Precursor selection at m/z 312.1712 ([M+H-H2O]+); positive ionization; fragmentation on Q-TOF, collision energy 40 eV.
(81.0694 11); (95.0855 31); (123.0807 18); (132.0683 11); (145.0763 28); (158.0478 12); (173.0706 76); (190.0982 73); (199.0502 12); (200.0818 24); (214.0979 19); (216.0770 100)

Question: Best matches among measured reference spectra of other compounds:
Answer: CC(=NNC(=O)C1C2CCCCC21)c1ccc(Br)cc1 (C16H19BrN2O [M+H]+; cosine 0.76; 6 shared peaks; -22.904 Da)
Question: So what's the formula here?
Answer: C18H23N3O3
Question: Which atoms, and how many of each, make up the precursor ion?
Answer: C18H22N3O2+
Question: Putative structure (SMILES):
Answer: Cc1c[nH]c(=O)n1-c1cccc(NC(=O)CC2(O)CCCCC2)c1
Question: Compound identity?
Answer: 2-(1-hydroxycyclohexyl)-N-[3-(5-methyl-2-oxo-2,3-dihydro-1H-imidazol-1-yl)phenyl]acetamide
